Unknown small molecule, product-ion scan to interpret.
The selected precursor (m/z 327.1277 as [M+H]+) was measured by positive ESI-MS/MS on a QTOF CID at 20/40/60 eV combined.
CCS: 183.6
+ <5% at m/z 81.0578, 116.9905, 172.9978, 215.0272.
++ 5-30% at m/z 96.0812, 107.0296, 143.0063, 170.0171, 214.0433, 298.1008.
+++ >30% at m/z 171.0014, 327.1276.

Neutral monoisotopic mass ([M+H]+): 327.1277 - 1.0073 = 326.1204 Da
Formula: C16H20ClFN2O2, +2.1 ppm, RDBE 7 (one of 53 candidates at 10 ppm).
Product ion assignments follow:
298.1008 C15H18ClFNO2+, loss of CH3N
215.0272 C10H9ClFO2+, loss of C6H12N2
214.0433 C10H10ClFNO+, loss of C6H11NO
171.0014 C8H5ClFO+, loss of C8H16N2O
170.0171 C8H6ClFN+, loss of C8H15NO2
143.0063 C7H5ClF+, loss of C9H16N2O2
107.0296 C7H4F+, loss of C9H17ClN2O2
96.0812 C6H10N+, loss of C10H11ClFNO2
Cleavage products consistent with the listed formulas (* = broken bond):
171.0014 *C(=O)c1ccc(C)c(Cl)c1F
143.0063 *c1ccc(C)c(Cl)c1F
107.0296 *c1ccc(C)c(*)c1F
96.0812 *CC1(*)CCNCC1
Hence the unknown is Cc1ccc(C(=O)N2CCOC3(CCNCC3)C2)c(F)c1Cl, corresponding to C16H20ClFN2O2.
